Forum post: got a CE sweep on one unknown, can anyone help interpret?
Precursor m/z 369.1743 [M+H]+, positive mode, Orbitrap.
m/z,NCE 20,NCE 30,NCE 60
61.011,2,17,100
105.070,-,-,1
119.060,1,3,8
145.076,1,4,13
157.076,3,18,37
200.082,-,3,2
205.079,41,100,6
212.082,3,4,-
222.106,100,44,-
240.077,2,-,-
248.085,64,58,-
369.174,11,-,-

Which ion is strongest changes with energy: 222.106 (C11H16N3S+) at the low end, 61.011 (C2H5S+) at the high end.
{"fragments": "248.085 C12H14N3OS+; 222.106 C11H16N3S+; 205.079 C11H13N2S+; 157.076 C10H9N2+; 145.076 C9H9N2+; 61.011 C2H5S+", "formula": "C20H24N4OS", "smiles": "CSCCC(NC(=O)NCCc1ccccc1)c1nc2ccccc2[nH]1"}
